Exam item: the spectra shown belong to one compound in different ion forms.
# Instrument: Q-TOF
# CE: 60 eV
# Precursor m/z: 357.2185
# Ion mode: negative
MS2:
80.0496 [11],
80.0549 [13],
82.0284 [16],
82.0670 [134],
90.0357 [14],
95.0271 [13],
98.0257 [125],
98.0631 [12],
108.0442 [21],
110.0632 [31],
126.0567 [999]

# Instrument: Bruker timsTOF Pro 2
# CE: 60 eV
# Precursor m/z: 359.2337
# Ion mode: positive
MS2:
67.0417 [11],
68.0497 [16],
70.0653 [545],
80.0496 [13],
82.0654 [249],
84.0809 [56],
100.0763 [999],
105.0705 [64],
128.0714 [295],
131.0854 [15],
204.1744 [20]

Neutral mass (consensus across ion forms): 358.2258 from 357.2185 as [M-H]-, 358.2264 from 359.2337 as [M+H]+
Question: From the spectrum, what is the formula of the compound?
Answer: C21H30N2O3
Question: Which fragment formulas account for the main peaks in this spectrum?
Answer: from the [M+H]+ precursor, 128.0714 C6H10NO2+, 105.0705 C8H9+, 100.0763 C5H10NO+, 82.0654 C5H8N+, 70.0653 C4H8N+
Question: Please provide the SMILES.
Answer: Cc1ccc(CCC2CCN(C(=O)CN3CCCC3C(=O)O)CC2)cc1
Question: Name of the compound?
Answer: 1-(2-{4-[2-(4-methylphenyl)ethyl]piperidin-1-yl}-2-oxoethyl)pyrrolidine-2-carboxylic acid
